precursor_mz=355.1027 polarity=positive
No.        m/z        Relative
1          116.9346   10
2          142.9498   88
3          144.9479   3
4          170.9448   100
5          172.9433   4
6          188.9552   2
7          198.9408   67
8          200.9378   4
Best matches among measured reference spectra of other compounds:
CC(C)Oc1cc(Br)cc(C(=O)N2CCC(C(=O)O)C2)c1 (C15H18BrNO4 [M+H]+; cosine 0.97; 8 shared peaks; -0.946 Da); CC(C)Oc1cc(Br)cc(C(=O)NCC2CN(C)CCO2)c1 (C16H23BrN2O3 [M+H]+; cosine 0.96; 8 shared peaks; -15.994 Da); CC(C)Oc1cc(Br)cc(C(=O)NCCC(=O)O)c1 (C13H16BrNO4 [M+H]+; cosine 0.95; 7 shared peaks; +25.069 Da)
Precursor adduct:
[M+H]+
Anyone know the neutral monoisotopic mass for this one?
354.0943
Identify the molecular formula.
C16H23BrN2O2
Precursor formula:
C16H24BrN2O2+
Report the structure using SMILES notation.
CC(C)Oc1cc(Br)cc(C(=O)N2CCC(N)CC2C)c1
MS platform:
Bruker timsTOF Pro 2
Energy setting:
60 eV
